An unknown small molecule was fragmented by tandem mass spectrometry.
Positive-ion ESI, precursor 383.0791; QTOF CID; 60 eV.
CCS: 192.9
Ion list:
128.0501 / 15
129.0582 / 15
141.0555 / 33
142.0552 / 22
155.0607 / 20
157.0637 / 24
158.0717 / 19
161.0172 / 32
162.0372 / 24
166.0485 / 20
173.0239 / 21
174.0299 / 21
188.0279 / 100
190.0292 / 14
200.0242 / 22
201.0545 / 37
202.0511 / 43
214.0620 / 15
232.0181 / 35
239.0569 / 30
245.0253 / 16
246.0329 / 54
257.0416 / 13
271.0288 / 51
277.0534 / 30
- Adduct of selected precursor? [M+H]+
- Formula: C16H13F3N4O2S
- SMILES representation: CC(C)n1ncc2c(C(=O)O)cc(C=Cc3cnc(C(F)(F)F)s3)nc21
